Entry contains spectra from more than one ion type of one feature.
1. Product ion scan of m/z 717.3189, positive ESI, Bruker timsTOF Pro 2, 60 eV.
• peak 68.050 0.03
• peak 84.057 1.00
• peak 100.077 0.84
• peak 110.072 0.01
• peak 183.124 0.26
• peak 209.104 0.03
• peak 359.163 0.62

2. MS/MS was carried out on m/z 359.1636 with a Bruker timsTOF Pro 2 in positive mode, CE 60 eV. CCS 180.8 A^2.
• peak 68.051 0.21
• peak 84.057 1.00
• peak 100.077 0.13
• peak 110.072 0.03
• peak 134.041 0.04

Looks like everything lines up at 358.1558 from 717.3189 as [2M+H]+; 358.1563 from 359.1636 as [M+H]+ neutral.
FORMULA	C17H19FN6O2
FRAGMENTS	from the [M+H]+ precursor, 134.041 C8H5FN+; 100.077 C5H10NO+; 84.057 C3H6N3+; 68.051 C4H6N+
SMILES	COC1CC(c2nncn2C)N(C(=O)NCc2ccc(C#N)c(F)c2)C1
